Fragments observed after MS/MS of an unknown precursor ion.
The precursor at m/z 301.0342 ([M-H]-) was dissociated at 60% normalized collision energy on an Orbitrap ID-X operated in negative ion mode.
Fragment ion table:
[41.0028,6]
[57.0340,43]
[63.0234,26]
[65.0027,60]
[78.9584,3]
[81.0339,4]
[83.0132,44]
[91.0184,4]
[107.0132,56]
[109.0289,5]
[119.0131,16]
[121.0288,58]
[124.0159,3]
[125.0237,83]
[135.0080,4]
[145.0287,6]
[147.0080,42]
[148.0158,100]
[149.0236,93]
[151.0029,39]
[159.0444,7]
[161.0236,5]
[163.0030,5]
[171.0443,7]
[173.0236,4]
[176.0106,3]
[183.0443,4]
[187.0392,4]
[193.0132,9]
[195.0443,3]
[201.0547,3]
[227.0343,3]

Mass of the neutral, [M-H]- basis: 301.0342 + 1.0073 = 302.0415 Da
Filtering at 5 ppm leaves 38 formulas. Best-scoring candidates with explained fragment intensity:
C7H13F2N4O3PS +0.2 ppm, 100%
C9H11N4O6P -0.5 ppm, 100%
C15H10O7 -3.9 ppm, 100%
Fragment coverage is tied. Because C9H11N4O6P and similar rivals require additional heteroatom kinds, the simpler C15H10O7 is chosen (-3.9 ppm; RDBE 11).
Interpretation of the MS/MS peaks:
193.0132 C9H5O5-, loss of C6H4O2
151.0029 C7H3O4-, loss of C8H6O3; flavonoid A-ring RDA ion (1,3A-)
149.0236 C8H5O3-, loss of C7H4O4
148.0158 C8H4O3-, loss of C7H5O4
147.0080 C8H3O3-, loss of C7H6O4
107.0132 C6H3O2-, loss of C9H6O5
63.0234 C5H3-, loss of C10H6O7
Matched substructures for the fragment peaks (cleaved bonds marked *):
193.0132 *c1oc2cc(O)cc(O)c2c(=O)c1O
107.0132 *c1c(O)cccc1O
Conclusion: Viscidulin I, C15H10O7, O=c1c(O)c(-c2c(O)cccc2O)oc2cc(O)cc(O)c12.
Which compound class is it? Phenylpropanoids and polyketides > Flavonoids
